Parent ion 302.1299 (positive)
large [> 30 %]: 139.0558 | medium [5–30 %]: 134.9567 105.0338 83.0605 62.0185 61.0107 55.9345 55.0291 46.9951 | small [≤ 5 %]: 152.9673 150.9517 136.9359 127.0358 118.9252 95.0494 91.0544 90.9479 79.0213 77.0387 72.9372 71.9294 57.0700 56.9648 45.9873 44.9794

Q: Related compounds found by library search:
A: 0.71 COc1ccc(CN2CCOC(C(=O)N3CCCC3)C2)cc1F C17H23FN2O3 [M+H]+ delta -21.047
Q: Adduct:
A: [M+H]+
Q: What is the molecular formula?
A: C16H16FN3O2
Q: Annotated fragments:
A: 139.0558 C8H8FO+, 105.0338 C7H5O+, 55.0291 C2H3N2+
Q: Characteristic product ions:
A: 91.0544 = benzyl/tropylium, 77.0387 = phenyl
Q: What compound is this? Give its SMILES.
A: CCc1noc(-c2cccn2Cc2ccc(OC)c(F)c2)n1
Q: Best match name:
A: 3-ETHYL-5-{1-[(3-FLUORO-4-METHOXYPHENYL)METHYL]-1H-PYRROL-2-YL}-1,2,4-OXADIAZOLE
Q: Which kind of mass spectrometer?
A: Orbitrap ID-X
Q: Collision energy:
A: 60% (normalized)
